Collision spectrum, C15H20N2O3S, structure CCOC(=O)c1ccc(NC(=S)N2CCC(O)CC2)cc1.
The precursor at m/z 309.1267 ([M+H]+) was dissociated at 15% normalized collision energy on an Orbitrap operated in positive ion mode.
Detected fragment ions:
DOMINANT, 30-100% | 309.1269 [C15H21N2O3S+]; 144.0473 [C6H10NOS+]; 102.0908 [C5H12NO+]
INTERMEDIATE, 5-30% | 84.0802 [C5H10N+]
